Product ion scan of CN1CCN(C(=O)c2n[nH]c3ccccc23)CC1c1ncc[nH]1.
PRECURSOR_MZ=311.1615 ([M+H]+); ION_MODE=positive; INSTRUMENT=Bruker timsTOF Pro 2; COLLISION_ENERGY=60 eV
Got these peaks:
strong: 145.040 [C8H5N2O+], 98.084 [C5H10N2+] | medium: 117.045 [C7H5N2+], 97.077 [C5H9N2+], 90.034, 83.061 [C4H7N2+], 69.045 [C3H5N2+] | weak: 213.113 [C12H13N4+], 131.061 [C8H7N2+], 89.039, 70.066 [C4H8N+]
CCS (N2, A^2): 171.4
